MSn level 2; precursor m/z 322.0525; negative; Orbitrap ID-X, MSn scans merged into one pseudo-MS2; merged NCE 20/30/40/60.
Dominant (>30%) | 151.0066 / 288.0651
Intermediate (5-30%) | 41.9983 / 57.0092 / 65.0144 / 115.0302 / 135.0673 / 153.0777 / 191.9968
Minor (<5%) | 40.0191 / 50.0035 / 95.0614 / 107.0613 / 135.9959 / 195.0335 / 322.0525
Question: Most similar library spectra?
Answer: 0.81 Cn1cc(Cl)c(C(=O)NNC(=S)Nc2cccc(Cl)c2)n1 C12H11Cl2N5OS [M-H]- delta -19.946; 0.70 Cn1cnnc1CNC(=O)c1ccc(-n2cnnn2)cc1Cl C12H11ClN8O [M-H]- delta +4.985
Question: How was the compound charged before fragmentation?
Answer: [M-H]-
Question: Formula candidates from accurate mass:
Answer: C14H9N7OS (+2.6 ppm), C13H14ClN5OS (-3.0 ppm), C7H13ClF3N5O4 (-3.2 ppm); 38 CHNOPSFCl formulas within 5 ppm
Question: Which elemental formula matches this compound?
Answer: C13H14ClN5OS
Question: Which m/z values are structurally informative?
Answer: 41.9983 = cyanate
Question: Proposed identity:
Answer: N-(4-chlorophenyl)-2-[(1,3-dimethyl-1H-pyrazol-4-yl)carbonyl]hydrazinecarbothioamide
Question: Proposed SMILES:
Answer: Cc1nn(C)cc1C(=O)NNC(=S)Nc1ccc(Cl)cc1
